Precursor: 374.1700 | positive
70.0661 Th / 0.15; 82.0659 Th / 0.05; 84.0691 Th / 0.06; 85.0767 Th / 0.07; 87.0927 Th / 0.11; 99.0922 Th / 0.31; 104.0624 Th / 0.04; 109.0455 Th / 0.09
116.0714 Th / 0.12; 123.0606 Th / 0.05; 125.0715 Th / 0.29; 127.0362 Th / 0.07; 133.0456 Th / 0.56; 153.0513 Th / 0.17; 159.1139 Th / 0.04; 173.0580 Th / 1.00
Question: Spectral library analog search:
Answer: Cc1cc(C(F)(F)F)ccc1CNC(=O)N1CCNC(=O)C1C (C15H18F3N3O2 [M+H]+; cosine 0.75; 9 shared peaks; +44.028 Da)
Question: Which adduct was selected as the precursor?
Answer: [M+H]+
Question: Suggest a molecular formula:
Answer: C17H22F3N3O3
Question: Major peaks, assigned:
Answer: 173.0580 C9H8F3+, 125.0715 C6H9N2O+, 99.0922 C5H11N2+
Question: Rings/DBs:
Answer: 7
Question: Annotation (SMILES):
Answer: COCC(=O)N1CCN(C(=O)NCc2ccc(C(F)(F)F)cc2C)CC1
Question: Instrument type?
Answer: Bruker timsTOF Pro 2
Question: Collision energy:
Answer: 60 eV
Question: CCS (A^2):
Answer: 173.7
